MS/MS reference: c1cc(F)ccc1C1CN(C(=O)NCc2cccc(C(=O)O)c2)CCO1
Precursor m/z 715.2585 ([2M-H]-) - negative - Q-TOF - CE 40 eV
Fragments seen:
abundant [30-100%]: m/z 357.125
less abundant [5-30%]: m/z 176.035
low abundance [0-5%]: m/z 180.083
CCS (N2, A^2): 263.9
